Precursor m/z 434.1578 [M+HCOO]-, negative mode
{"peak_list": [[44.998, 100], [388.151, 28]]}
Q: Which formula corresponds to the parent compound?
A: C20H19N7O2
Q: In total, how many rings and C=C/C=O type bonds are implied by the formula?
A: 15
Q: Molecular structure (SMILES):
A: COc1ccc(-n2nnc(C(=O)NCc3ccnc(-n4ccnc4)c3)c2C)cc1
Q: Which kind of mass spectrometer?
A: Orbitrap ID-X
Q: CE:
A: NCE 15%
